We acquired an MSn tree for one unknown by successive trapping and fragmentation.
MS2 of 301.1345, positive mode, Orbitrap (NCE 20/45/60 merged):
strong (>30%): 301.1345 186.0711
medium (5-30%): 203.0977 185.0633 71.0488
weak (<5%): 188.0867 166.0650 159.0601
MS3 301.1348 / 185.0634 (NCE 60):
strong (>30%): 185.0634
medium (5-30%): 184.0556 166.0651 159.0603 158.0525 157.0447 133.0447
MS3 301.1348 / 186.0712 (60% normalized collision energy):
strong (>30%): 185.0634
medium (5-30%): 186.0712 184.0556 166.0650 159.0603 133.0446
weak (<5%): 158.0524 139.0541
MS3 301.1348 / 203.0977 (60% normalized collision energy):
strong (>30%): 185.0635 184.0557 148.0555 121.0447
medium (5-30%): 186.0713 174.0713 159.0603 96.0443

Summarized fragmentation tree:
C17H18FN2O2+, minus C5H10NO2 gives C12H8FN+
C17H18FN2O2+, minus C5H9NO2 gives C12H9FN+
C17H18FN2O2+, minus C5H6O2 gives C12H12FN2+
Adduct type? [M+H]+. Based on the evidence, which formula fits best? C17H17FN2O2. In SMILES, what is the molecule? O=C(NCc1cccnc1-c1ccc(F)cc1)C1CCCO1. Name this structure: N-{[2-(4-FLUOROPHENYL)PYRIDIN-3-YL]METHYL}OXOLANE-2-CARBOXAMIDE.
